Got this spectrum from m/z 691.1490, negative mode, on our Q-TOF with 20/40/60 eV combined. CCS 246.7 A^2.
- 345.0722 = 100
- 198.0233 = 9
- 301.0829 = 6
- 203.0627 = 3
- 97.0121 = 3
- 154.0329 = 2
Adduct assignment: [2M-H]-
What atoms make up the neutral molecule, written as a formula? C17H15FN2O3S
Which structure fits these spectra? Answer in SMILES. Cc1ccsc1C(=O)NC(Cc1c[nH]c2cc(F)ccc12)C(=O)O
